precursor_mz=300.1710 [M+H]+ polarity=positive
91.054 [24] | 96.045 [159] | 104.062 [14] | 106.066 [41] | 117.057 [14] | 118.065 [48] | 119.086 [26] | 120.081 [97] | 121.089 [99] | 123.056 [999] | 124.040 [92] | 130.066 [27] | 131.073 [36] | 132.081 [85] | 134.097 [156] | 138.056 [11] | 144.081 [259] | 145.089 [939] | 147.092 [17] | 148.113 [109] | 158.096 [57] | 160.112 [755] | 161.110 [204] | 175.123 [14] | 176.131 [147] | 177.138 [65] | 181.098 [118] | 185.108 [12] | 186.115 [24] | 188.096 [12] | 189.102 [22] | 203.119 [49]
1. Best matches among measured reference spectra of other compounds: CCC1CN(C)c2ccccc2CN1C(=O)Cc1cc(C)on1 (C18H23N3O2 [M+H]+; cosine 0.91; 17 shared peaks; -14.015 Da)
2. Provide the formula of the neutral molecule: C17H21N3O2
3. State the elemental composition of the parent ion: C17H22N3O2+
4. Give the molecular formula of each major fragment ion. 161.110 C10H13N2+; 160.112 C11H14N+; 145.089 C10H11N+; 144.081 C10H10N+; 123.056 C6H7N2O+
5. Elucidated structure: Cc1cc(CC(=O)N2Cc3ccccc3N(C)CC2C)no1
6. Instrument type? Bruker timsTOF Pro 2
7. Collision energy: 40 eV
8. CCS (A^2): 166.5
